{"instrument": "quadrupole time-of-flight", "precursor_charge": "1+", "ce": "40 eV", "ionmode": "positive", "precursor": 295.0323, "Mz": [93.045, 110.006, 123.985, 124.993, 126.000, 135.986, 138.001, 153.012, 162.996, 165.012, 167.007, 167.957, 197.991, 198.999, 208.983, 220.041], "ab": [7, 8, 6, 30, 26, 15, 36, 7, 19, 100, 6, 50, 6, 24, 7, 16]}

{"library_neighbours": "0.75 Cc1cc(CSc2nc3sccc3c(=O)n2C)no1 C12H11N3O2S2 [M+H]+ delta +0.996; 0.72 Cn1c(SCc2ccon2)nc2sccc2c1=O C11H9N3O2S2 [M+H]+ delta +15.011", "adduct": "[M+H]+", "formula": "C11H10N4O2S2", "fragments": "198.999 C7H7N2OS2+; 167.957 C6H2NOS2+; 165.012 C7H5N2OS+", "rdbe": "9", "smiles": "Cc1nc(CSc2nc3sccc3c(=O)n2C)no1"}
